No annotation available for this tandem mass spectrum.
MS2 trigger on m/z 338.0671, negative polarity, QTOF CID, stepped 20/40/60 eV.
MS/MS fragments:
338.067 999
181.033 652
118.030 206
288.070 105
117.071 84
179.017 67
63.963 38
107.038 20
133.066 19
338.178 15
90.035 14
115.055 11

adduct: [M-H]-
formula: C16H15F2NO3S
smiles: O=S(=O)(Nc1ccccc1OC(F)F)c1ccc2c(c1)CCC2
